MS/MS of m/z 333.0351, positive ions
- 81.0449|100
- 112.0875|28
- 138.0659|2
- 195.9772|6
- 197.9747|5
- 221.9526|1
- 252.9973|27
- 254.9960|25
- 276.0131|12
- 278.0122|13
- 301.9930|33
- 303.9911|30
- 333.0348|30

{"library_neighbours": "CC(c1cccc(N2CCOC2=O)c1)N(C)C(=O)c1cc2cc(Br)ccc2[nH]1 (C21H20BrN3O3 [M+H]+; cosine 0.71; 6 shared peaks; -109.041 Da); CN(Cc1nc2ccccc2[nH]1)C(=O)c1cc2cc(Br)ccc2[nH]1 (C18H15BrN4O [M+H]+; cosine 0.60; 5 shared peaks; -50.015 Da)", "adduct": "[M+H]+", "neutral_mass": "332.0273", "formula": "C14H13BrN4O", "fragments": "301.9930 C13H9BrN3O+; 112.0875 C5H10N3+; 81.0449 C4H5N2+", "neutral_losses": "CH5N (methylamine) to 301.9930", "name": "5-bromo-N-[(1H-imidazol-4-yl)methyl]-N-methyl-1H-indole-2-carboxamide", "smiles": "C(c1c[nH]cn1)N(C)C(=O)c1cc2cc(Br)ccc2[nH]1", "instrument": "Bruker timsTOF Pro 2", "collision_energy": "20 eV", "ccs": "175.8"}
